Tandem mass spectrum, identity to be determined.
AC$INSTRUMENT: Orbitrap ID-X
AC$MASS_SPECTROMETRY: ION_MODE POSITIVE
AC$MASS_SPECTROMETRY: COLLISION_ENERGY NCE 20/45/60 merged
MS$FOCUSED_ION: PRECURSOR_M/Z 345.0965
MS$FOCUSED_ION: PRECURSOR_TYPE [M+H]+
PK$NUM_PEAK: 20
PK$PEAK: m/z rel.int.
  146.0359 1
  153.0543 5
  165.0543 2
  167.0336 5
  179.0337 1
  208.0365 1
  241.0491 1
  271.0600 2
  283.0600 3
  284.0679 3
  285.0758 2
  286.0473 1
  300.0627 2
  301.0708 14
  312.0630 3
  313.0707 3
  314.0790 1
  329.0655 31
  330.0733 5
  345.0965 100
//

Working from [M+H]+: M = 345.0965 - 1.0073 = 344.0892 Da.
At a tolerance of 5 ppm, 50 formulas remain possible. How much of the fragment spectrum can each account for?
C16H18F2O4S -0.5 ppm, 100%
C18H16O7 -1.1 ppm, 100%
C9H18F2N6O2S2 -2.5 ppm, 98%
Parsimony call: C18H16O7 (-1.1 ppm, RDBE 11) beats C16H18F2O4S, which covers the fragments equally but needs more heteroatom kinds.
Going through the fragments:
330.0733 C17H14O7+, loss of a methyl radical (CH3)
329.0655 C17H13O7+, loss of CH4
312.0630 C17H12O6+, loss of CH5O
301.0708 C16H13O6+, loss of C2H4O
167.0336 C8H7O4+, loss of C10H10O3
Natural-product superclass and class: Shikimates and Phenylpropanoids > Flavonoids > Flavonols
Spectrum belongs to Quercetin 3',4',7-trimethyl ether (C18H16O7); structure given as COc1cc(O)c2c(=O)c(O)c(-c3ccc(OC)c(OC)c3)oc2c1.
